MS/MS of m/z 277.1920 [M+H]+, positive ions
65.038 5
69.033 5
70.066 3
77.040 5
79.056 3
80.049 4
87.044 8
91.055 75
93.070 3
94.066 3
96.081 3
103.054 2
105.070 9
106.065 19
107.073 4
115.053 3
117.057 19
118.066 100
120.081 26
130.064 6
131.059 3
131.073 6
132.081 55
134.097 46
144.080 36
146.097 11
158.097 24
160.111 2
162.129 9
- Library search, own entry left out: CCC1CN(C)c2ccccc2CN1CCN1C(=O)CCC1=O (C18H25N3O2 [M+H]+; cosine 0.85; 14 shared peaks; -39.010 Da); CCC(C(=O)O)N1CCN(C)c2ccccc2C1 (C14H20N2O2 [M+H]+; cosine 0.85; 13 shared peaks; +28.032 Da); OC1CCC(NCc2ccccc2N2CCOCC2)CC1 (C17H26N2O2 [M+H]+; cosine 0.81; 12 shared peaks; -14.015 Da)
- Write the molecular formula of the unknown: C16H24N2O2
- Main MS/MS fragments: 132.081 C9H10N+, 118.066 C8H8N+, 91.055 C7H7+
- What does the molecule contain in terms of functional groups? carboxylic acid; tertiary amine; aniline nitrogen; benzene ring
- Can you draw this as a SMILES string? CCC1CN(C)c2ccccc2CN1CCCC(=O)O
- Identified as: 4-(3-ethyl-1-methyl-2,3,4,5-tetrahydro-1H-1,4-benzodiazepin-4-yl)butanoic acid
- Instrument: Bruker timsTOF Pro 2
- CE: 60 eV
- Collision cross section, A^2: 162.0
